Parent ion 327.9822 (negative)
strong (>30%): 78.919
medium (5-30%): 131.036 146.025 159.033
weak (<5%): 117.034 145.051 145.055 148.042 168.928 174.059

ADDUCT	[M-H]-
FORMULA	C12H12BrNO5
PRECURSOR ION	C12H11BrNO5-
FRAGMENTS	159.033 C9H5NO2-, 146.025 C8H4NO2-, 78.919 Br-
RDBE	7
SMILES	CC(C(=O)O)N(C)C(=O)c1cc(Br)c2c(c1)OCO2
INSTRUMENT	Bruker timsTOF Pro 2
COLLISION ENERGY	60 eV
CCS	169.2
